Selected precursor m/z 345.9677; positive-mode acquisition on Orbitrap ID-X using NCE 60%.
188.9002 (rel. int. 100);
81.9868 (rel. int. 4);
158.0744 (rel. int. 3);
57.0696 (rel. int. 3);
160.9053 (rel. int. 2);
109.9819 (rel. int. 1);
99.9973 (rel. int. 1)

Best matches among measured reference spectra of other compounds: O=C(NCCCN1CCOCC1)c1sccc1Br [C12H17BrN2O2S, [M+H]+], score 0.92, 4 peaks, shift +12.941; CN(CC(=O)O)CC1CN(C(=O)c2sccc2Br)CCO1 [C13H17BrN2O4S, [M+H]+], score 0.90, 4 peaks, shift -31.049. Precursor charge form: [M+H]+. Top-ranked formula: C11H12BrN3OS2. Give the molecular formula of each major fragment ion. 188.9002 C5H2BrOS+; 81.9868 C4H2S+. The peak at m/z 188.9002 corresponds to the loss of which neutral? C6H11N3S. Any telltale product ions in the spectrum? 57.0696 = butyl cation. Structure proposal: CC(C)(C)c1nnc(NC(=O)c2sccc2Br)s1.
